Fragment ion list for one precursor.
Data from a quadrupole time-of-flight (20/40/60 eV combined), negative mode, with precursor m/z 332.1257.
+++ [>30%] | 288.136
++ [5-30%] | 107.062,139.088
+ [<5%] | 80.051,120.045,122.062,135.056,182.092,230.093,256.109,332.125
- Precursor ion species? [M-H]-
- Neutral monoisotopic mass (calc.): 333.1325
- Any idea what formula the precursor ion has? C16H18N3O5-
- Formula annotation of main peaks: 288.136 C15H18N3O3-, 139.088 C7H11N2O-, 107.062 C6H7N2-
- Can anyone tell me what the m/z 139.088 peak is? C7H11N2O-
- Which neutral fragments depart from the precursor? CO2 (carbon dioxide) to 288.136
- Formula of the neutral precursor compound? C16H19N3O5
- Double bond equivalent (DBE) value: 9
- Which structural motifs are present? carboxylic acid, amide, methoxy, furan, pyrazole
- Canonical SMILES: COCCn1ncc(C(=O)N2CCc3occc3C2C(=O)O)c1C
